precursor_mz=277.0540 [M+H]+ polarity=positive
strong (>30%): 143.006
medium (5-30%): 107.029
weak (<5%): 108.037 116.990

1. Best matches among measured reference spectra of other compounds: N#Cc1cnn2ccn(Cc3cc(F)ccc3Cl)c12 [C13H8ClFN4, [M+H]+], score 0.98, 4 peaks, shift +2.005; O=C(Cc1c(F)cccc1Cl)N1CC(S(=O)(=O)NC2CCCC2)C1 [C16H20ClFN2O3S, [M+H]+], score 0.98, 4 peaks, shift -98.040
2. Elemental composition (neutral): C14H10ClFN2O
3. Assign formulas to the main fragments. 143.006 C7H5ClF+, 108.037 C7H5F+, 107.029 C7H4F+
4. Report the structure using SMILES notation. Cc1ccn(Cc2ccc(F)cc2Cl)c(=O)c1C#N
5. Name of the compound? 1-[(2-chloro-4-fluorophenyl)methyl]-4-methyl-2-oxo-1,2-dihydropyridine-3-carbonitrile
6. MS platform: Bruker timsTOF Pro 2
7. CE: 40 eV
8. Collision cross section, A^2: 158.8
